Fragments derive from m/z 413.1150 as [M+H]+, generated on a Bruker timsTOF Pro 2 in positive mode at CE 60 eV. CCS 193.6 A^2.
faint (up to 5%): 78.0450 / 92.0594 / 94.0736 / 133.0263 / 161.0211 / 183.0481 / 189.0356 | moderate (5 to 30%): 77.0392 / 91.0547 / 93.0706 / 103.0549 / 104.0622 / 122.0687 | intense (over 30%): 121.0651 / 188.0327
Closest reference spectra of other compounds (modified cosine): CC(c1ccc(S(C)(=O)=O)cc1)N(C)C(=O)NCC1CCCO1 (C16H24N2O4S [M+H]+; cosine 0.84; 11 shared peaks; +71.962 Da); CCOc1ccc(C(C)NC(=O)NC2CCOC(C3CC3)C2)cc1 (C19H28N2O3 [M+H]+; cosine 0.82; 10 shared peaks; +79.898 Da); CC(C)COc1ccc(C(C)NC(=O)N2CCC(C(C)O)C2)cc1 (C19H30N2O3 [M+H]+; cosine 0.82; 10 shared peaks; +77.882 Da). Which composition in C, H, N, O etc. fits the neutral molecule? C19H19F3N2O3S. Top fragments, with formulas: 188.0327 C8H5F3NO+, 104.0622 C8H8+, 91.0547 C7H7+. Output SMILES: CC(c1ccc(S(C)(=O)=O)cc1)N(C)Cc1nc2cc(C(F)(F)F)ccc2o1. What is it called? [1-(4-methanesulfonylphenyl)ethyl](methyl){[5-(trifluoromethyl)-1,3-benzoxazol-2-yl]methyl}amine.
